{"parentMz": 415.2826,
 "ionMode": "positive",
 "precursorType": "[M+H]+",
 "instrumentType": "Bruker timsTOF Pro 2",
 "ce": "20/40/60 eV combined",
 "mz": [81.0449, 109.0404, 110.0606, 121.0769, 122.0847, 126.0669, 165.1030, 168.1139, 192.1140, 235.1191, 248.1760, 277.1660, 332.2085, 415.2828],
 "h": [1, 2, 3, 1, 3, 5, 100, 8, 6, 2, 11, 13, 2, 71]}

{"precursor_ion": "C22H35N6O2+", "fragments": "277.1660 C14H21N4O2+, 248.1760 C14H22N3O+, 165.1030 C9H13N2O+", "formula": "C22H34N6O2", "rdbe": "9", "groups": "amide, aniline nitrogen, piperidine, pyrazole", "smiles": "CC(C)N(C)c1cnn(C2CCCN(C(=O)c3cc(C(C)(C)C)nn3C)C2)c(=O)c1"}
